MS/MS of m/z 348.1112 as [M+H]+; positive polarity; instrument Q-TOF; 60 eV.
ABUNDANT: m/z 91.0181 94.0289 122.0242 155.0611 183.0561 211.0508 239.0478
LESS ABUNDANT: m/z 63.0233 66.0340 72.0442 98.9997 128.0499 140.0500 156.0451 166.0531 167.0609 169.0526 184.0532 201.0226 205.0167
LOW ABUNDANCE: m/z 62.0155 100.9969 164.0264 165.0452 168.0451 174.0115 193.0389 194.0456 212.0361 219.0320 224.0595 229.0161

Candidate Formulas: C17H18ClN3O3 (+0.7 ppm), C10H15ClFN9O2 (+5.2 ppm), C10H23ClFN5OS2 (+6.5 ppm); 82 CHNOPSFCl formulas within 10 ppm
Formula: C17H18ClN3O3
Groups: amide, benzene ring, pyridine, aryl chloride
Smiles: CCOc1cc(C(=O)Nc2cc(C(=O)N(C)C)ccc2Cl)ccn1
